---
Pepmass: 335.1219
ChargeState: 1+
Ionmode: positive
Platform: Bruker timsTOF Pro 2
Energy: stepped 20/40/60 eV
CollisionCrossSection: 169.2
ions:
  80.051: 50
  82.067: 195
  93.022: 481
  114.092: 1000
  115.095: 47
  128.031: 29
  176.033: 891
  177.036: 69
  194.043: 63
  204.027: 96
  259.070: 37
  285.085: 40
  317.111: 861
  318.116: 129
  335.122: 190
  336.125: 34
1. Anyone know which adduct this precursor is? [M+H]+
2. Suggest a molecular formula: C14H17F3N2O4
3. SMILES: O(CC(F)(F)F)c1cccc(C(=O)N2CC(OC)CC2CO)n1
